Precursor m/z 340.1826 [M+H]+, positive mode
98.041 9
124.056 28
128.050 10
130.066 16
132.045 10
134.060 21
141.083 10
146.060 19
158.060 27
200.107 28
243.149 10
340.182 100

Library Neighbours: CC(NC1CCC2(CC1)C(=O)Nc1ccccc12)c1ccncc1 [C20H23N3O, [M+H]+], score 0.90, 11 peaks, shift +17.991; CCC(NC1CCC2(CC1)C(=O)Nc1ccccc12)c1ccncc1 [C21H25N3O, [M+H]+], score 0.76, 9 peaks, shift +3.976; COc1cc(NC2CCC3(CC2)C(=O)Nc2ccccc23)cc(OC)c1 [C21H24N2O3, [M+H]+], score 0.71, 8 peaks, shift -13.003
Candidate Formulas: C22H26ClN (-0.2 ppm), C14H30ClN3O2S (+1.8 ppm), C20H22FN3O (+1.9 ppm), C12H23F6N3O (+2.3 ppm), C10H20F3N9O (+3.0 ppm); 31 CHNOPSFCl formulas within 10 ppm
Formula: C20H22FN3O
Fragments: 200.107 C13H14NO+, 158.060 C10H8NO+, 124.056 C7H7FN+
Name: 4-{[1-(3-fluoropyridin-4-yl)ethyl]amino}-1',2'-dihydrospiro[cyclohexane-1,3'-indol]-2'-one
Smiles: CC(NC1CCC2(CC1)C(=O)Nc1ccccc12)c1ccncc1F
Instrument: Bruker timsTOF Pro 2
Collision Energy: stepped 20/40/60 eV
Ccs: 179.1
